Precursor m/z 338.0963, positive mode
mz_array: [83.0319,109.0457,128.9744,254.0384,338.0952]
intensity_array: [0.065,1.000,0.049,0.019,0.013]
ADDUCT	[M+H]+
FORMULA	C17H17ClFNO3
DIAGNOSTIC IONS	109.0457 = fluorobenzyl
SMILES	O=C(c1ccoc1Cl)N(Cc1ccc(F)cc1)C1CCOCC1
INSTRUMENT	Bruker timsTOF Pro 2
COLLISION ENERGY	stepped 20/40/60 eV
CCS	172.2
